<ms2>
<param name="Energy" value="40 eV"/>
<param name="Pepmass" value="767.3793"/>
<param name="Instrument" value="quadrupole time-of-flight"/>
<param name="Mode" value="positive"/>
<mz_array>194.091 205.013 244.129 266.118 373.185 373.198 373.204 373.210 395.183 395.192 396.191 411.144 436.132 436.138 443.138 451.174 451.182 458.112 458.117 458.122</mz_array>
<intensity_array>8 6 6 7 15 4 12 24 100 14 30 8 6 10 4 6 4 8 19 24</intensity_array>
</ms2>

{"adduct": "[2M+Na]+", "neutral_mass": "372.1962", "formula": "C20H25FN4O2", "fragments": "194.091 C9H12N3O2+", "smiles": "Cn1nc(C2CCCO2)cc1NC(=O)N1CCCC1Cc1cccc(F)c1", "name": "2-[(3-fluorophenyl)methyl]-N-[1-methyl-3-(oxolan-2-yl)-1H-pyrazol-5-yl]pyrrolidine-1-carboxamide"}
